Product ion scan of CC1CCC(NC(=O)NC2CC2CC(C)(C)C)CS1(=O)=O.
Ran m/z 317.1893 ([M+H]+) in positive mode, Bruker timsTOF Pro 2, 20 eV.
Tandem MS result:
m/z 128.1440 | abundance 100 | ann C8H18N+; m/z 147.0481 | abundance 10 | ann C6H11O2S+; m/z 164.0744 | abundance 70 | ann C6H14NO2S+; m/z 190.0540 | abundance 13 | ann C7H12NO3S+; m/z 317.1897 | abundance 3 | ann C15H29N2O3S+
